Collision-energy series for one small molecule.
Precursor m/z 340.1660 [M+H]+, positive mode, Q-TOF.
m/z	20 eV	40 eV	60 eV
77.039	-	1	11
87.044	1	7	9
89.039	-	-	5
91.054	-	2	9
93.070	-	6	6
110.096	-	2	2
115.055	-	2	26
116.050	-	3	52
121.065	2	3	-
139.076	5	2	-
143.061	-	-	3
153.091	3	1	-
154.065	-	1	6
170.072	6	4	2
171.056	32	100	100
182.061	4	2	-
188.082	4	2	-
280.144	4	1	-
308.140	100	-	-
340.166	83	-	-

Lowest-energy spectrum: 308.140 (C18H18N3O2+) on top. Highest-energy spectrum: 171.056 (C10H7N2O+) on top.
fragments	308.140 C18H18N3O2+, 171.056 C10H7N2O+, 116.050 C8H6N+, 77.039 C6H5+
formula	C19H21N3O3
smiles	C12CC(CC1NC(=O)c1cc(-c3ccccc3)[nH]n1)C(C(=O)OC)C2
